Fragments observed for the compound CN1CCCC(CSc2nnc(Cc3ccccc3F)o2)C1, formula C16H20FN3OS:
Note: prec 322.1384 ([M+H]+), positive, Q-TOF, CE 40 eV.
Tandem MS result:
m/z 70.0658,4 = C4H8N+|79.0550,3|82.0657,2 = C5H8N+|84.0813,8 = C5H10N+|96.0813,5 = C6H10N+|97.0890,10 = C6H11N+|98.0969,7 = C6H12N+|110.0969,18 = C7H12N+|112.1126,62 = C7H14N+|113.0425,4|144.0845,100 = C7H14NS+|187.0904,36.
CCS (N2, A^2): 177.1
